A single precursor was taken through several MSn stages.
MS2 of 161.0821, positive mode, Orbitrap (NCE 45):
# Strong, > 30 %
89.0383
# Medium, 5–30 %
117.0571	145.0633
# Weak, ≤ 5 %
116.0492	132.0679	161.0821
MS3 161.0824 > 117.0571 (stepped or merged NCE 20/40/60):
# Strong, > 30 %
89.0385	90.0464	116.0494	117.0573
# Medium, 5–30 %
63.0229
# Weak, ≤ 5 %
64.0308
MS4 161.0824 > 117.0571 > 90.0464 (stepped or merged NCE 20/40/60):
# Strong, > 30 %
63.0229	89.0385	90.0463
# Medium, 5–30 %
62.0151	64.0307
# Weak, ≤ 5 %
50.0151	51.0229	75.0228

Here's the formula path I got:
C8H9N4+ -(H2N3)-> C8H7N+ -(CHN)-> C7H6+
Q: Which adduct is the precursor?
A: [M+H]+
Q: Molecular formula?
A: C8H8N4
Q: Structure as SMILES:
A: NNc1nncc2ccccc12
Q: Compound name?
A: hydralazine
